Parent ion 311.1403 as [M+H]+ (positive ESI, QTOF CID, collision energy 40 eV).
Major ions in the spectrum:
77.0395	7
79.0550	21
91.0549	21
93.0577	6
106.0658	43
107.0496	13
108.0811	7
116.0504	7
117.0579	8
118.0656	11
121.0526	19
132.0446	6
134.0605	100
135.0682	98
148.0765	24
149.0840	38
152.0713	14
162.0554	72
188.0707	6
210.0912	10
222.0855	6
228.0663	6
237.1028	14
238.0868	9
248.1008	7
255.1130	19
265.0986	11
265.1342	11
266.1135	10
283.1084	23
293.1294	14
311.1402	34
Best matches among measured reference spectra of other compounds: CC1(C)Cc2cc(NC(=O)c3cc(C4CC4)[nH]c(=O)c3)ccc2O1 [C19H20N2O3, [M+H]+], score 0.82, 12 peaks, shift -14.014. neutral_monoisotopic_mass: 310.1317. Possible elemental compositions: C11H24ClN4O2P (+1.6 ppm), C8H19FN8O2S (-1.8 ppm), C18H18N2O3 (+4.1 ppm), C16H20F2N2S (+4.8 ppm), C13H19ClN6O (+6.9 ppm); 39 CHNOPSFCl formulas within 10 ppm. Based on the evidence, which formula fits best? C18H18N2O3. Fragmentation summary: 162.0554 C9H8NO2+; 149.0840 C9H11NO+; 135.0682 C8H9NO+; 134.0605 C8H8NO+; 106.0658 C7H8N+. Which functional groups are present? amide; benzene ring; pyridine. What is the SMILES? O=C(Nc1ccc2c(c1)CCCO2)c1cc(C2CC2)[nH]c(=O)c1.
